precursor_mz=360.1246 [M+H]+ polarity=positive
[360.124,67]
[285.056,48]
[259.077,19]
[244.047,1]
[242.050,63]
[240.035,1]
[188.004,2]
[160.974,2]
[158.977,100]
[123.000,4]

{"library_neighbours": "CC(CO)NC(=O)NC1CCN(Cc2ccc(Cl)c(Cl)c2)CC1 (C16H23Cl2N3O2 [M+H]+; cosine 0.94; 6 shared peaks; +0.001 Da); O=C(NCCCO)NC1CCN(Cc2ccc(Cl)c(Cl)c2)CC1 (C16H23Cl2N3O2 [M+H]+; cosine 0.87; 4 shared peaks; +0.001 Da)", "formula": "C16H23Cl2N3O2", "rdbe": "6", "smiles": "CC(CO)NC(=O)NC1CCN(Cc2cc(Cl)cc(Cl)c2)CC1", "instrument": "Bruker timsTOF Pro 2", "collision_energy": "20/40/60 eV combined", "ccs": "185.6"}
